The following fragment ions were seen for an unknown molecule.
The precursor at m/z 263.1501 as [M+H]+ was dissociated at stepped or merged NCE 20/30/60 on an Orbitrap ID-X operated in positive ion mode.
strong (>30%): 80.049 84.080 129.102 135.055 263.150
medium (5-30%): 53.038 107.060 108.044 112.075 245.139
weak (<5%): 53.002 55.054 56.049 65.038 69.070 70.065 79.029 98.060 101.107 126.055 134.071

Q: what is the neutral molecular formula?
C13H18N4O2
Putative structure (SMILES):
CCc1ncncc1C(=O)NC1CCCCNC1=O
